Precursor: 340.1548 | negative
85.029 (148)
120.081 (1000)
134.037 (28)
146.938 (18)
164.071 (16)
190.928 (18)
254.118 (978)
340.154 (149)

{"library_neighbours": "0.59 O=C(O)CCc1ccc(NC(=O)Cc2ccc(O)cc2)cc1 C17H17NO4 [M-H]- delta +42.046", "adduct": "[M-H]-", "formula": "C20H23NO4", "fragments": "254.118 C16H16NO2-, 120.081 C8H10N-, 85.029 C4H5O2-", "smiles": "Cc1cc(C)cc(NC(=O)Cc2ccc(OC(C)(C)C(=O)O)cc2)c1", "name": "Efaproxiral", "instrument": "Orbitrap ID-X", "collision_energy": "NCE 15/20/60 merged"}
